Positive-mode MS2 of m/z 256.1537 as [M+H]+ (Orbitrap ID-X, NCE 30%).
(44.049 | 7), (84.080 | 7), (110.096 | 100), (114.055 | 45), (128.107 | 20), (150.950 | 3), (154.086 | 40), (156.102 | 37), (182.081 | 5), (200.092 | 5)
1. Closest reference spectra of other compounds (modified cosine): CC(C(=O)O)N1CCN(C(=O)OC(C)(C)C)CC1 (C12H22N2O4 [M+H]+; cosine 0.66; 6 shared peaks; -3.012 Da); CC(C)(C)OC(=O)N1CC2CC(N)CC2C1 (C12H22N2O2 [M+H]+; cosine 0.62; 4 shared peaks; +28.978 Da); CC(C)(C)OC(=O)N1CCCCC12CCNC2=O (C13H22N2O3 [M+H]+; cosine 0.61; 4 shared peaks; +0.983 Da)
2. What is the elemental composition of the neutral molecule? C13H21NO4
3. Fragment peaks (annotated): 156.102 C8H14NO2+, 154.086 C8H12NO2+, 128.107 C7H14NO+, 114.055 C5H8NO2+, 110.096 C7H12N+
4. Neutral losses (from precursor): C5H8O2 (a Boc group, as isobutene + CO2) to 156.102
5. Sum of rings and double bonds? 4
6. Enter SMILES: C=CCC1(C(=O)O)CCCN1C(=O)OC(C)(C)C
